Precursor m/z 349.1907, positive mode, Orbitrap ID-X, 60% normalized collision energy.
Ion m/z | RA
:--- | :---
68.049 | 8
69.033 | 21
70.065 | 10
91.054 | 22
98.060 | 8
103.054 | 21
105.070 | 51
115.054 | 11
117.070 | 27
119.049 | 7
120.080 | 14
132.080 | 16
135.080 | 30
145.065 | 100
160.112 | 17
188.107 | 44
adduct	[M+H]+
candidate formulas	C14H25F5N2O2 (-0.6 ppm), C19H28ClF3 (+0.7 ppm), C22H24N2O2 (-1.0 ppm), C11H26F2N4O6 (+4.0 ppm); 20 CHNOPSFCl formulas within 5 ppm
formula	C22H24N2O2
fragments	188.107 C12H14NO+, 160.112 C11H14N+, 145.065 C10H9O+, 117.070 C9H9+, 105.070 C8H9+, 103.054 C8H7+, 91.054 C7H7+, 69.033 C4H5O+
smiles	O=C(NCc1ccc(CN2CCCC2=O)cc1)c1cccc2c1CCC2
